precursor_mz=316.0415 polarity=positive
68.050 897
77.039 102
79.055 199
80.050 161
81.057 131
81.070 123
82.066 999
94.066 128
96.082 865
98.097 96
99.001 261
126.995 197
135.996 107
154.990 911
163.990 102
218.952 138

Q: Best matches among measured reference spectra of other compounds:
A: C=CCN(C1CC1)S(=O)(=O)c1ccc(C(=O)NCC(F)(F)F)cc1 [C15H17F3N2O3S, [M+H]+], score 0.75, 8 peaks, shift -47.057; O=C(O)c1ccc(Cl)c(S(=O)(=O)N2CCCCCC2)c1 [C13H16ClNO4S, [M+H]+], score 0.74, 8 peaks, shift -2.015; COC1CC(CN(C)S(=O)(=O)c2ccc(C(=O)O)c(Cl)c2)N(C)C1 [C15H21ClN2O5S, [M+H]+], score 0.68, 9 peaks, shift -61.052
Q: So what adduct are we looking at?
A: [M+H]+
Q: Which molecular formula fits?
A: C13H14ClNO4S
Q: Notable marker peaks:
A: 77.039 = phenyl
Q: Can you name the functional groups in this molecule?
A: carboxylic acid, sulfonamide, benzene ring, aryl chloride
Q: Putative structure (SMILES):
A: C=CCN(C1CC1)S(=O)(=O)c1cc(Cl)ccc1C(=O)O
Q: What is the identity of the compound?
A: 4-chloro-2-[cyclopropyl(prop-2-en-1-yl)sulfamoyl]benzoic acid
Q: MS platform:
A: Bruker timsTOF Pro 2
Q: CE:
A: 40 eV
Q: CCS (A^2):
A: 159.8
